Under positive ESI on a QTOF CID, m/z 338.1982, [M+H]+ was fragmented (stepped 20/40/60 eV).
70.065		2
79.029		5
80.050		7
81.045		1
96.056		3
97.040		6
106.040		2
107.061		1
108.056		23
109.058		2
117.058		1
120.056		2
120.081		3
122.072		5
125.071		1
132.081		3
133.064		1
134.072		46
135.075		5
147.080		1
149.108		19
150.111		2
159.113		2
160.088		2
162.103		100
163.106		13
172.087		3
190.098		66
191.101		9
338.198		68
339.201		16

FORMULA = C19H23N5O
FRAGMENTS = 190.098 C10H12N3O+, 162.103 C9H12N3+, 149.108 C9H13N2+, 134.072 C7H8N3+, 122.072 C6H8N3+, 108.056 C5H6N3+, 80.050 C5H6N+, 79.029 C4H3N2+
RDBE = 11
SMILES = O=C(C1CCCN(c2ncccn2)C1)N1CCCC1c1ccccn1
